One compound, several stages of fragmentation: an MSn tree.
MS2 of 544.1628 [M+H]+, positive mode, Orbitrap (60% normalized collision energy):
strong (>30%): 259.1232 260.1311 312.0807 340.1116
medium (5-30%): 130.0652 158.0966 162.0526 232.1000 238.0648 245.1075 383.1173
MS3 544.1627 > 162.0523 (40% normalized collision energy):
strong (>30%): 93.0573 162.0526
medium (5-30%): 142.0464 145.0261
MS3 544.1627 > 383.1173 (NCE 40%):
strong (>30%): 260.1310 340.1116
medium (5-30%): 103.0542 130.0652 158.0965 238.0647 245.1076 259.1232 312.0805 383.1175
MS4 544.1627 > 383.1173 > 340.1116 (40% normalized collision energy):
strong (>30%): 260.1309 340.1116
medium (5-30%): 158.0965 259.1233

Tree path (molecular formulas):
C26H25F3N5O3S+ -(C19H18N4O3S)-> C7H7F3N+
C26H25F3N5O3S+ -(C7H6F3N)-> C19H19N4O3S+ -(CHNO)-> C18H18N3O2S+
formula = C26H24F3N5O3S
smiles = NS(=O)(=O)c1ccc(-n2nc(CCCNC(=O)Nc3ccc(C(F)(F)F)cc3)cc2-c2ccccc2)cc1
name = PTUPB
